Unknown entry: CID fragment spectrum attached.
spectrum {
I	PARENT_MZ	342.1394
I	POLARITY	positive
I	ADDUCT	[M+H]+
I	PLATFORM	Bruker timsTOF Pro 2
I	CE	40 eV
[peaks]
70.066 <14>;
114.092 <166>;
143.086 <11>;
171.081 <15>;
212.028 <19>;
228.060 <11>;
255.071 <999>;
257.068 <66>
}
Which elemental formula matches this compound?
C17H19N5OS
Predicted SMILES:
c1ccc(-c2nsc3c(NCCN4CCOCC4)ncnc23)cc1
